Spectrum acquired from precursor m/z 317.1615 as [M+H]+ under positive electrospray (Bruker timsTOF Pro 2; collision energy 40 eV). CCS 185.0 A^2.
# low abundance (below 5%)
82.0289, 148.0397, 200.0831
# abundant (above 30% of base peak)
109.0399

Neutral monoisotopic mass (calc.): 316.1535
Formula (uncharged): C16H20N4O3
Which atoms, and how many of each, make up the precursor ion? C16H21N4O3+
Which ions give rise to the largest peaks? 109.0399 C5H5N2O+
Mass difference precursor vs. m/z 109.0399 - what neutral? C11H16N2O2
Which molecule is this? 1-methyl-N-(4-{[(propan-2-yl)carbamoyl]methoxy}phenyl)-1H-pyrazole-4-carboxamide
Inferred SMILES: CC(C)NC(=O)COc1ccc(NC(=O)c2cnn(C)c2)cc1
